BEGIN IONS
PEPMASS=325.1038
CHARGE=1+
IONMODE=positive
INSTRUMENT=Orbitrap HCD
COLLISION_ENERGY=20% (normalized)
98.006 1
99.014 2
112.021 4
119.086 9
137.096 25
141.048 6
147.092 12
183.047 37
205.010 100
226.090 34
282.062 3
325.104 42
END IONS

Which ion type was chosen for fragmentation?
[M+H]+
Formula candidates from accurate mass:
C15H20N2O2S2 (-0.3 ppm), C23H16S (-2.3 ppm), C11H20ClF3O5 (+4.3 ppm); 37 CHNOPSFCl formulas within 5 ppm
Formula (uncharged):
C15H20N2O2S2
Formula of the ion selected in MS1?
C15H21N2O2S2+
List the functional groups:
sulfonamide, benzene ring, thiazole
Structure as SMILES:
Cc1cc(C)c(S(=O)(=O)N(C)CCc2nccs2)c(C)c1
